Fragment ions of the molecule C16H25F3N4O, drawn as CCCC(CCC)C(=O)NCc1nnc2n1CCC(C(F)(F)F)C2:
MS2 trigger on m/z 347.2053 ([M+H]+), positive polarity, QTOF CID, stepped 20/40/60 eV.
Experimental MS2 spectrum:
mz,intensity
130.047,3
132.056,3
150.053,3
152.062,3
172.068,6
192.075,45
204.075,40
221.102,78
347.207,100
